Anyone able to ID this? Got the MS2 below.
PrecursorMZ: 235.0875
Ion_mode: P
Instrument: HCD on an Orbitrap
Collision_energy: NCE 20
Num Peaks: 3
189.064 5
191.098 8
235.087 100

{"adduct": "[M+H]+", "neutral_mass": "234.0805", "precursor_ion": "C12H12FN2O2+", "fragments": "191.098 C11H12FN2+", "neutral_losses": "CO2 (carbon dioxide) to 191.098", "formula": "C12H11FN2O2", "rdbe": "8", "groups": "carboxylic acid; benzene ring; pyrazole; aryl fluoride", "smiles": "Cc1nn(-c2ccc(F)cc2)c(C)c1C(=O)O"}
